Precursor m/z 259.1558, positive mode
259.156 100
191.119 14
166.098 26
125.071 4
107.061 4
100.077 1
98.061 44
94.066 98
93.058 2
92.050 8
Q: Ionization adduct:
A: [M+H]+
Q: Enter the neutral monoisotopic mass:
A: 258.1481
Q: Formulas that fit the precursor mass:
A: C6H20ClFN8 (+0.7 ppm), C14H18N4O (+1.8 ppm), C7H15FN10 (+7.8 ppm); 10 CHNOPSFCl formulas within 10 ppm
Q: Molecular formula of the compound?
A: C14H18N4O
Q: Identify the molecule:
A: 2-[(1H-pyrazol-1-yl)methyl]-4-[(pyridin-3-yl)methyl]morpholine
Q: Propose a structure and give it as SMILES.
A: C(c1cccnc1)N1CCOC(Cn2cccn2)C1
Q: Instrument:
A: Bruker timsTOF Pro 2
Q: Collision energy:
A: 20 eV
Q: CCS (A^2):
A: 153.7
